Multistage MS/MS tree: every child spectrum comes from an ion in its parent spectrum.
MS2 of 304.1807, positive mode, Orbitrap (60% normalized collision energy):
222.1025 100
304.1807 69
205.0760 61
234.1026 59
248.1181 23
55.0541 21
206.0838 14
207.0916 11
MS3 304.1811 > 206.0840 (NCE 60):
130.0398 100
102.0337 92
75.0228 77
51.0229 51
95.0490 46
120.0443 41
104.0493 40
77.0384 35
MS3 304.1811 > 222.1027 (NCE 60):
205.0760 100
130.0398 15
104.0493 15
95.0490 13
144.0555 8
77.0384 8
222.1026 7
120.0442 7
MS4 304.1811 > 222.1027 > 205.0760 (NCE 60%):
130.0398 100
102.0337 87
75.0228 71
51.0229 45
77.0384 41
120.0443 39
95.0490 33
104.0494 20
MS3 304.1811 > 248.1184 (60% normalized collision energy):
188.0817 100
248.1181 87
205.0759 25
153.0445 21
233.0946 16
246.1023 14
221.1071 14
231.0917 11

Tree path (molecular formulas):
C20H22N3+ -(C6H12N)-> C14H10N2+
C20H22N3+ -(C6H10)-> C14H12N3+ -(H3N)-> C14H9N2+
C20H22N3+ -(C4H8)-> C16H14N3+
Q: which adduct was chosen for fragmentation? [M+H]+
Which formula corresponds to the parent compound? C20H21N3
Structure, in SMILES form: c1(-c2ccccc2)nc(N2CCCCC2C)c2ccccc2n1
